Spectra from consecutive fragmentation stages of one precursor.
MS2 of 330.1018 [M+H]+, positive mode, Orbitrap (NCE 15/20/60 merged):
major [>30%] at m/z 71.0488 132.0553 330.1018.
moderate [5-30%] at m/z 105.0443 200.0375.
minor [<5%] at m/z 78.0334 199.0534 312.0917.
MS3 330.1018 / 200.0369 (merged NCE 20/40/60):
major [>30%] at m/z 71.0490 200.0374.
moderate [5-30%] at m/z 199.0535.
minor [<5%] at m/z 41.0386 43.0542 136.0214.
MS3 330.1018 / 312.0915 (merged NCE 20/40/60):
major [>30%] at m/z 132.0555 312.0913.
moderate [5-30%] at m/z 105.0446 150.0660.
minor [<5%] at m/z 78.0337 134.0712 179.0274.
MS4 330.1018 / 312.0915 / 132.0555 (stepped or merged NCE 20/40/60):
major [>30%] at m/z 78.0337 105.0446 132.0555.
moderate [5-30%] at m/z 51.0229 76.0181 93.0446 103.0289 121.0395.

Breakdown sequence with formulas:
C15H16N5O2S+, minus H2O gives C15H14N5OS+, minus C8H8N2OS gives C7H6N3+
Deduce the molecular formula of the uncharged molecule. C15H15N5O2S. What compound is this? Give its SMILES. O=C(NCc1nc2ncccc2[nH]1)c1csc(C2CCCO2)n1.
